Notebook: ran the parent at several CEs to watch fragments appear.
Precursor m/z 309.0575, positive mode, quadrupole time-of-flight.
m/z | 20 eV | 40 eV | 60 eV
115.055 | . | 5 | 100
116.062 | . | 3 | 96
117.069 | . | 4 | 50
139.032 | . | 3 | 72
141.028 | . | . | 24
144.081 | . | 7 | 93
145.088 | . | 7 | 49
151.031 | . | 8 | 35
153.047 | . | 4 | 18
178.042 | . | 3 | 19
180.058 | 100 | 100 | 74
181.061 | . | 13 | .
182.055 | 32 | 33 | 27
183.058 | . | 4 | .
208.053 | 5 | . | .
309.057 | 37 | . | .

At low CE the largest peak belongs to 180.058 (C10H11ClN+); by high CE, 115.055 (C9H7+) is largest.
ADDUCT	[M+H]+
FRAGMENTS	180.058 C10H11ClN+, 178.042 C10H9ClN+, 151.031 C9H8Cl+, 145.088 C10H11N+, 144.081 C10H10N+, 139.032 C8H8Cl+, 117.069 C9H9+, 116.062 C9H8+
FORMULA	C13H13ClN4OS
SMILES	O=C(CN1CCc2ccc(Cl)cc2C1)Nc1nncs1
NAME	2-(7-chloro-1,2,3,4-tetrahydroisoquinolin-2-yl)-N-(1,3,4-thiadiazol-2-yl)acetamide
